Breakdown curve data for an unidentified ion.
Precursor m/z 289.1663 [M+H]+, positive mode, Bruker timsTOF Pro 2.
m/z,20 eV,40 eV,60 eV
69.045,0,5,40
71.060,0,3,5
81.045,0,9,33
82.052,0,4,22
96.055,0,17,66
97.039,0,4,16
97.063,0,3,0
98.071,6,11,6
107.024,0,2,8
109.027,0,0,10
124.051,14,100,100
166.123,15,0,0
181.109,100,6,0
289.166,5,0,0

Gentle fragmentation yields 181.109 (C8H13N4O+) as the main ion, while stronger fragmentation makes 124.051 (C5H6N3O+) the main ion.
So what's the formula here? C15H20N4O2. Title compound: 3-(1-methyl-1H-pyrazol-4-yl)-1-[2-(3-methylphenoxy)propyl]urea. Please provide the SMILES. Cc1cccc(OC(C)CNC(=O)Nc2cnn(C)c2)c1.
